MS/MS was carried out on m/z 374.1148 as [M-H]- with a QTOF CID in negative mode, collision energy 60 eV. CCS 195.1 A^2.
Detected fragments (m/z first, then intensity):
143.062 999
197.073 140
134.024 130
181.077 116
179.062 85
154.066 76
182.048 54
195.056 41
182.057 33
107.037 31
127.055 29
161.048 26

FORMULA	C21H17N3O4
GROUPS	amide; lactam; benzene ring; pyridine
SMILES	O=C(Nc1cccc2cnccc12)C1CC(=O)N(c2ccc3c(c2)OCO3)C1
